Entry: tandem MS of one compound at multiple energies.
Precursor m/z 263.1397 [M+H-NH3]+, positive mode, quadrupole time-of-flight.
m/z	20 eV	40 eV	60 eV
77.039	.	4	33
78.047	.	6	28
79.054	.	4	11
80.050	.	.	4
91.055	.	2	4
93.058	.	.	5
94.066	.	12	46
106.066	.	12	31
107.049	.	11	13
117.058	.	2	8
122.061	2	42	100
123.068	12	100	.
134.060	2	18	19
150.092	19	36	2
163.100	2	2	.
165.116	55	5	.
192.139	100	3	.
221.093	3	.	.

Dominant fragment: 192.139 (C12H18NO+) at low energy, 122.061 (C7H8NO+) at high energy.
Give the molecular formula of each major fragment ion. 192.139 C12H18NO+, 165.116 C10H15NO+, 150.092 C9H12NO+, 134.060 C8H8NO+, 123.068 C7H9NO+, 122.061 C7H8NO+, 107.049 C7H7O+, 106.066 C7H8N+. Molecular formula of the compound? C14H21N3O3. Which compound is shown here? {2-[(4-methyl-2-propoxyphenyl)amino]propanoyl}urea. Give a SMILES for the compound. Cc1ccc(NC(C)C(=O)NC(N)=O)c(OCCC)c1.
